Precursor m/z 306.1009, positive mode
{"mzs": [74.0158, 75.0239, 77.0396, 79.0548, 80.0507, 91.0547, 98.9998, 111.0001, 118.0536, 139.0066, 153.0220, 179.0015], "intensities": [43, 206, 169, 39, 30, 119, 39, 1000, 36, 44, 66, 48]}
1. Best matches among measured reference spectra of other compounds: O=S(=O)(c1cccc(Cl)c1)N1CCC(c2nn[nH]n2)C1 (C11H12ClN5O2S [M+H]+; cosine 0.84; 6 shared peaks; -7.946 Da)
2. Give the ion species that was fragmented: [M+H]+
3. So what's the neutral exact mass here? 305.0931
4. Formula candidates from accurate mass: C8H15F4N5OS (+0.9 ppm), C15H16ClN3O2 (+1.7 ppm), C9H17F2NO8 (+4.6 ppm), C18H12FN3O (-9.2 ppm); 50 CHNOPSFCl formulas within 10 ppm
5. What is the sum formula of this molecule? C15H16ClN3O2
6. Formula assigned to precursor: C15H17ClN3O2+
7. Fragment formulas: 153.0220 C7H6ClN2+, 111.0001 C6H4Cl+, 91.0547 C7H7+, 77.0396 C6H5+, 75.0239 C6H3+
8. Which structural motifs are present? benzene ring; aryl chloride
9. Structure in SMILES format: Clc1cccc(-c2noc(NC3CCOC3C3CC3)n2)c1
10. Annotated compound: 3-(3-chlorophenyl)-N-(2-cyclopropyloxolan-3-yl)-1,2,4-oxadiazol-5-amine
11. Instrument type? Bruker timsTOF Pro 2
12. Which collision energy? 60 eV
13. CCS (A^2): 171.2
